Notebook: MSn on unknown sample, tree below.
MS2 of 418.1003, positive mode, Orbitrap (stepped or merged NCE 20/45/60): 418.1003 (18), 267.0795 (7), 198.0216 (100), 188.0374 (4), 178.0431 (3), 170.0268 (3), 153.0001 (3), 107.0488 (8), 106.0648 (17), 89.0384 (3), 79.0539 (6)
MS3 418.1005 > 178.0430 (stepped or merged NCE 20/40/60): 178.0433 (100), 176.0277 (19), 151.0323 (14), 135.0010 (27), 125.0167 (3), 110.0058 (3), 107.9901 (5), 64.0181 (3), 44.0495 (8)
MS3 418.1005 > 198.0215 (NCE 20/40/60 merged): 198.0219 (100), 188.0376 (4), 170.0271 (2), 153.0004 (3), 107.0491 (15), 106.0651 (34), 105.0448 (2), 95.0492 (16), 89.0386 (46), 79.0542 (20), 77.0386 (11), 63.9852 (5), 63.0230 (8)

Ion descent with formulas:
C18H20N5O3S2+ -(C10H12N2O3S)-> C8H8N3S+
C18H20N5O3S2+ -(C10H12N4S)-> C8H8NO3S+
ADDUCT	[M+H]+
FORMULA	C18H19N5O3S2
SMILES	Cc1ccc(S(N)(=O)=O)cc1C(=O)N1CCN(c2ncnc3sccc23)CC1
